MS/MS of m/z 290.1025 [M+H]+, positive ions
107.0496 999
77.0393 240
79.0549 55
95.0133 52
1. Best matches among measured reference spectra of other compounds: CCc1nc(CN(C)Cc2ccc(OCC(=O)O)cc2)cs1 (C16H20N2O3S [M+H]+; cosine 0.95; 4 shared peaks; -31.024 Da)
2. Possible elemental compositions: C15H15NO5 (+0.7 ppm), C9H21Cl2N3O3 (-2.7 ppm), C13H20FNOS2 (-6.3 ppm), C6H14F3N7OS (+6.8 ppm); 35 CHNOPSFCl formulas within 10 ppm
3. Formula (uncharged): C15H15NO5
4. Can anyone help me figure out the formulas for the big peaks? 107.0496 C7H7O+, 79.0549 C6H7+, 77.0393 C6H5+
5. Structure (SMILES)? CN(Cc1ccc(OCC(=O)O)cc1)C(=O)c1ccco1
6. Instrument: Bruker timsTOF Pro 2
7. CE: 60 eV
8. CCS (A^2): 168.2
